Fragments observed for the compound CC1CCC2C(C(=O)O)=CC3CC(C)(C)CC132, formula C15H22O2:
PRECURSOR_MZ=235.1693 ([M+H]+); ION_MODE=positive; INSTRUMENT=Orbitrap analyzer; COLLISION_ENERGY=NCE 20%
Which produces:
strong (>30%): 235.170 217.159
medium (5-30%): 189.164 175.112 161.096 147.081 123.081 95.086
